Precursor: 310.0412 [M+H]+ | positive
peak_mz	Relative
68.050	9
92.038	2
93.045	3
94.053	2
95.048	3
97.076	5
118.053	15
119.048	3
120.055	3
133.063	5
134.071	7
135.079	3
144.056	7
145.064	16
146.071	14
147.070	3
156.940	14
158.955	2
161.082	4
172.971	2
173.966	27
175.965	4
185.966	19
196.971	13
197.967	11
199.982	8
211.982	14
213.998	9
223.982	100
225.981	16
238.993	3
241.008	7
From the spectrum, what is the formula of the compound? C10H12BrN7. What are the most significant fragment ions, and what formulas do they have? 223.982 C8H7BrN3+, 211.982 C7H7BrN3+, 185.966 C5H5BrN3+, 173.966 C4H5BrN3+, 145.064 C8H7N3+. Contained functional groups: primary amine, pyrrolidine, pyrimidine, aryl bromide. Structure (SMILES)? N1(c2ncc(Br)cn2)CC(N)C(n2ccnn2)C1. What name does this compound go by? (3R,4S)-1-(5-bromopyrimidin-2-yl)-4-(1H-1,2,3-triazol-1-yl)pyrrolidin-3-amine. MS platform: Bruker timsTOF Pro 2. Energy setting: 40 eV. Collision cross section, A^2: 163.3.
